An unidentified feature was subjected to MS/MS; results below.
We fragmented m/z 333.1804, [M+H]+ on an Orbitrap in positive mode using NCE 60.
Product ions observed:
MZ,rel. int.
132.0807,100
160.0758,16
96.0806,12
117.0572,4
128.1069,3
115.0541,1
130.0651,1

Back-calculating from [M+H]+, 333.1804 - 1.0073 yields a neutral mass of 332.1731 Da.
Searched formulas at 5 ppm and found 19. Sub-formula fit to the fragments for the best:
C18H24N2O4 -1.5 ppm, 100%
C12H25N6O3P +1.7 ppm, 86%
C19H25FN2S +2.6 ppm, 86%
Of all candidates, C18H24N2O4 explains the product ions best (-1.5 ppm, RDBE 8).
Consistent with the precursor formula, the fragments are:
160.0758 C10H10NO+, loss of C8H15NO3
132.0807 C9H10N+, loss of C9H15NO4
117.0572 C8H7N+, loss of C10H18NO4
96.0806 C6H10N+, loss of C12H15NO4
Substructure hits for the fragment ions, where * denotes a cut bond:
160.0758 *CN1C(=O)CCc2ccccc21
Solution: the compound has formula C18H24N2O4 and SMILES COCC1(O)CCN(C(=O)CN2C(=O)CCc3ccccc32)CC1.
